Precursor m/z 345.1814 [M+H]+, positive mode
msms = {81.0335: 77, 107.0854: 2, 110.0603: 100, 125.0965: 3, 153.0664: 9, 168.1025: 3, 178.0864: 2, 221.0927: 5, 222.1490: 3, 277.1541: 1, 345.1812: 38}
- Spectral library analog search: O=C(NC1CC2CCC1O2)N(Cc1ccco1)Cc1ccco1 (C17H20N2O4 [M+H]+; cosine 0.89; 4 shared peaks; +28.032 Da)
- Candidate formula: C19H24N2O4
- Which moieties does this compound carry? urea; furan
- Compound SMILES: O=C(NC1CCCC2OCCC12)N(Cc1ccco1)Cc1ccco1
- MS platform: Bruker timsTOF Pro 2
- Which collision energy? 20 eV
- CCS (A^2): 181.3
